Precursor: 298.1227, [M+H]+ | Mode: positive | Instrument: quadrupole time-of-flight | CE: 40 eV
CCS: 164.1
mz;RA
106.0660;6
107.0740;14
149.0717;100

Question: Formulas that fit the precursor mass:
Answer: C13H17ClFN5 (-0.8 ppm), C13H19N3O3S (+2.4 ppm), C12H21ClFNO4 (+3.7 ppm); 31 CHNOPSFCl formulas within 10 ppm
Question: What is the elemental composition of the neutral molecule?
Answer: C13H19N3O3S
Question: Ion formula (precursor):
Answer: C13H20N3O3S+
Question: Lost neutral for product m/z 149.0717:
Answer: C5H11NO2S
Question: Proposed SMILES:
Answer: Cc1ccc(CNC(=O)N(C)C2CCS(=O)(=O)C2)cn1
